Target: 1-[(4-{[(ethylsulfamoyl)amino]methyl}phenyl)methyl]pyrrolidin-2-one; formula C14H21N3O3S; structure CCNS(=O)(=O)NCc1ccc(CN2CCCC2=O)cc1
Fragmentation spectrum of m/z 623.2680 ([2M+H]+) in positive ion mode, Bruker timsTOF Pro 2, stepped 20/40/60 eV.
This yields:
118.066=0.05
188.108=1.00
205.134=0.10
CCS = 233.4
